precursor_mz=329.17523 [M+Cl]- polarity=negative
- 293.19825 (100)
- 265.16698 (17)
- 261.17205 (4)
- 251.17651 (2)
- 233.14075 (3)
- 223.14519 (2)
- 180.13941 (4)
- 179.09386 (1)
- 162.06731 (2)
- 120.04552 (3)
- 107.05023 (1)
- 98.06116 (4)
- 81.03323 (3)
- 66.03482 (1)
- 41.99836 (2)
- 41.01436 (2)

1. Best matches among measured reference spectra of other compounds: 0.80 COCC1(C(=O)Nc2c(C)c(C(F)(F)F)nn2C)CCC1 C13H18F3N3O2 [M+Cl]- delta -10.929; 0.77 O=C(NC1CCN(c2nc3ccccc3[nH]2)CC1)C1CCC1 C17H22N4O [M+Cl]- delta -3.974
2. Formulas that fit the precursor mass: C15H26N4O2 (+0.9 ppm), C12H27FN4O3 (-3.0 ppm), C10H27ClN8 (+3.8 ppm), C13H31N2O3P (-4.8 ppm); 5 CHNOPSFCl formulas within 5 ppm
3. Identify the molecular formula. C15H26N4O2
4. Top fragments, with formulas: 293.19825 C15H25N4O2-, 265.16698 C13H21N4O2-, 261.17205 C14H21N4O-, 180.13941 C11H18NO-, 98.06116 C5H8NO-
5. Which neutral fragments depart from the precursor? ClH (hydrogen chloride) to 293.19825
6. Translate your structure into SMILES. CCC(CC)(CNC(=O)C1(Cc2cn[nH]n2)CCC1)OC
7. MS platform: Orbitrap ID-X, MSn scans merged into one pseudo-MS2
8. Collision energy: merged NCE 15/20/40/60
